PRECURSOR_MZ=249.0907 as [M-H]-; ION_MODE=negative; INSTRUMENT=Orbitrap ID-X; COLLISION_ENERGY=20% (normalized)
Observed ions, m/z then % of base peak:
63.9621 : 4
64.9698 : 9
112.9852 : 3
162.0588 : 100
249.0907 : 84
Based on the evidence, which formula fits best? C9H18N2O4S. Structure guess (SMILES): C1CCC(C)N(S(=O)(=O)N(C)CC(=O)O)C1.
